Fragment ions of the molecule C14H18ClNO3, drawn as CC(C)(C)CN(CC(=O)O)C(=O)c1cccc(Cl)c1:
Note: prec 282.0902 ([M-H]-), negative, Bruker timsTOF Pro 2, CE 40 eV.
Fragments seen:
mass,Rel. Int.
111.000,0.471
131.038,1.000
135.001,0.231
144.045,0.233
167.016,0.111
202.123,0.253
236.082,0.151
